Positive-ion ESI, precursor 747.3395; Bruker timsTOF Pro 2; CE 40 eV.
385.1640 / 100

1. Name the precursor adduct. [2M+Na]+
2. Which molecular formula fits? C21H22N4O2
